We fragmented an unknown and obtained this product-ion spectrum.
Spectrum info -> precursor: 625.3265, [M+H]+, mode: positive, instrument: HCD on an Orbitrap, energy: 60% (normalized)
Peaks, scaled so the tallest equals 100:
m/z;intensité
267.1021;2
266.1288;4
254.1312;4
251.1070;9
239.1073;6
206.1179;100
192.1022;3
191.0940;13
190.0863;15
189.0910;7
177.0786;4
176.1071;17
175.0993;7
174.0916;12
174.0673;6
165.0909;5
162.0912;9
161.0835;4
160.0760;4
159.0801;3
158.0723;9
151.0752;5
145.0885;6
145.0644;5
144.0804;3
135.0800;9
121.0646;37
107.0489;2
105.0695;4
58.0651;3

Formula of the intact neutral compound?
C38H44N2O6
What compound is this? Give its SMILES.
COc1ccc(CC2c3cc(Oc4cc(CC5c6cc(OC)c(OC)cc6CCN5C)ccc4O)c(OC)cc3CCN2C)cc1
Structure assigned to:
Neferine
